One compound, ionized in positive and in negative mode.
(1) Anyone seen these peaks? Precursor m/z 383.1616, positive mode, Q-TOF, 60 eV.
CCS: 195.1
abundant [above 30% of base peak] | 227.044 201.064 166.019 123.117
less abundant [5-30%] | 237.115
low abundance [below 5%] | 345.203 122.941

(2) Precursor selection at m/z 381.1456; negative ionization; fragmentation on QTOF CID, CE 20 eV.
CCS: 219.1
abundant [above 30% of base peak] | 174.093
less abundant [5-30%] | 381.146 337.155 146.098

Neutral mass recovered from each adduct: 382.1543 from 383.1616 as [M+H]+, 382.1529 from 381.1456 as [M-H]-.
formula	C21H22N2O5
smiles	COc1ccc(CNC(=O)C2CCN(c3ccc(C)cc3)C2=O)cc1C(=O)O
